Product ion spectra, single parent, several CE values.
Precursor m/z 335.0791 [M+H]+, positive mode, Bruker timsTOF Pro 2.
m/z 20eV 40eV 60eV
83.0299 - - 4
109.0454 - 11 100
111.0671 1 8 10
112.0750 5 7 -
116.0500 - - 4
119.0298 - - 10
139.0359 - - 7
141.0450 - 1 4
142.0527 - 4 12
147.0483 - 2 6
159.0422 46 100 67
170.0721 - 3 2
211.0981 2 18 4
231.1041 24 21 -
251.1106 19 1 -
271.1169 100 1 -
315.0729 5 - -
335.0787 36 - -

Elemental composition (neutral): C12H13F3N4O2S. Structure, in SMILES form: Cc1nc(NS(=O)(=O)Cc2ccccc2C(F)(F)F)n(C)n1.
